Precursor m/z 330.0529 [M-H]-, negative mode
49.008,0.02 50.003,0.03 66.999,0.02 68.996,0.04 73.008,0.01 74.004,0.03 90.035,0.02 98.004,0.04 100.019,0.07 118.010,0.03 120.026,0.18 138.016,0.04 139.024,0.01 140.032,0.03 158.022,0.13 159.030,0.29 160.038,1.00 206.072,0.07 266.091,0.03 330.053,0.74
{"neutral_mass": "331.0602", "candidate_formulas": "C13H12F3N3O2S (-0.2 ppm), C11H6F5N7 (-0.9 ppm), C18H9N3O4 (+2.6 ppm), C10H19ClNO7P (+4.3 ppm); 40 CHNOPSFCl formulas within 5 ppm", "formula": "C13H12F3N3O2S", "precursor_ion": "C13H11F3N3O2S-", "fragments": "160.038 C7H5F3N-, 158.022 C7H3F3N-, 120.026 C7H3FN-", "smiles": "Nc1ccc(S(=O)(=O)Nc2cccc(C(F)(F)F)c2)cc1N", "name": "3,4-Diamino-N-(3-trifluoromethylphenyl)-benzenesulfonamide", "instrument": "Orbitrap ID-X, MSn scans merged into one pseudo-MS2", "collision_energy": "merged NCE 20/40/60"}
